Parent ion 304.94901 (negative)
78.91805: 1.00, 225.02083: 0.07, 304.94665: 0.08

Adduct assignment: [M-H]-
Elemental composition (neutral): C13H8BrClN2
Precursor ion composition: C13H7BrClN2-
Connectivity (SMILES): Clc1ccc2nc(-c3cccc(Br)c3)[nH]c2c1
Which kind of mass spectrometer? Orbitrap ID-X
Which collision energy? NCE 45%
